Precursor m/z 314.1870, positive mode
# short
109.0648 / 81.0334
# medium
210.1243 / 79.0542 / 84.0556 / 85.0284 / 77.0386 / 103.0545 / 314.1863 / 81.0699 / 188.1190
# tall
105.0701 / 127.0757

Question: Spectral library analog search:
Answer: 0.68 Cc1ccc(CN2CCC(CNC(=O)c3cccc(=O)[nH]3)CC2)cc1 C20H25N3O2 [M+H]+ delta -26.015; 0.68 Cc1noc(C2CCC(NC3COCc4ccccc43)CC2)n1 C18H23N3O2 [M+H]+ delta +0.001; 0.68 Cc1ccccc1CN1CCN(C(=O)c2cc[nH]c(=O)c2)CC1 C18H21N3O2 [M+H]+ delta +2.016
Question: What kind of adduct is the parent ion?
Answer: [M+H]+
Question: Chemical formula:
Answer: C18H23N3O2
Question: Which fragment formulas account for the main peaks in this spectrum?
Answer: 210.1243 C10H16N3O2+, 127.0757 C7H11O2+, 105.0701 C8H9+, 103.0545 C8H7+, 85.0284 C4H5O2+, 84.0556 C3H6N3+, 79.0542 C6H7+, 77.0386 C6H5+
Question: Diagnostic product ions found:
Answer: 77.0386 = phenyl
Question: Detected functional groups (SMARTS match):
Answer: amide; benzene ring; pyrazole
Question: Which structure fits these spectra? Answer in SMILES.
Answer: CC(c1ccccc1)n1ccc(NC(=O)CCC2CCCO2)n1
Question: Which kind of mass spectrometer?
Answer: Bruker timsTOF Pro 2
Question: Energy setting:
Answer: 20/40/60 eV combined
Question: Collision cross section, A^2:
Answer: 176.7
